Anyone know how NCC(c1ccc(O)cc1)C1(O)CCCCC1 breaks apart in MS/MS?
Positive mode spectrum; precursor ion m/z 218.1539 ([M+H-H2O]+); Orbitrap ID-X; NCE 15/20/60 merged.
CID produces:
ABUNDANT, 30-100%	105.070 [C8H9+] / 107.049 [C7H7O+] / 133.065 [C9H9O+] / 201.128 [C14H17O+]
LESS ABUNDANT, 5-30%	79.054 [C6H7+] / 81.070 [C6H9+] / 91.054 [C7H7+] / 95.049 [C6H7O+] / 144.057 [C10H8O+] / 145.065 [C10H9O+] / 159.081 [C11H11O+] / 218.154 [C14H20NO+]
